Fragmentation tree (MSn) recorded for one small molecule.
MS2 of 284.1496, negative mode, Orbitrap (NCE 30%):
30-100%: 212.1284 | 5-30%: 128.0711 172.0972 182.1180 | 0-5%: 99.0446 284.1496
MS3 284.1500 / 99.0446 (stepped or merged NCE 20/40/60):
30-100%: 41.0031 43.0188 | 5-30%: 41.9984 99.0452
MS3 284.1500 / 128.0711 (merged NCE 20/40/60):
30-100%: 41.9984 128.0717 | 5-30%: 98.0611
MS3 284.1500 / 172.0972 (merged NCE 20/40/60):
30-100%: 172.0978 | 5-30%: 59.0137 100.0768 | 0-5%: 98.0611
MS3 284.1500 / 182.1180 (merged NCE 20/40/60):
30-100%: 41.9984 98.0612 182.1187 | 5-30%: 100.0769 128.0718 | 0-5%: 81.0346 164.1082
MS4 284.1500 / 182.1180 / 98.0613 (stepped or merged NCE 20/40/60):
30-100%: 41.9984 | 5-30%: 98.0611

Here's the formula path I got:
C14H22NO5-, minus C9H15NO3 gives C5H7O2-
C14H22NO5-, minus C8H12O3 gives C6H10NO2-
C14H22NO5-, minus C6H8O2 gives C8H14NO3-
C14H22NO5-, minus C4H6O3 gives C10H16NO2-, minus C5H8O gives C5H8NO-
1. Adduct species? [M-H]-
2. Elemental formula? C14H23NO5
3. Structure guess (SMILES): O=C(O)CCN(CC1CCCO1)C(=O)C1CCCOC1
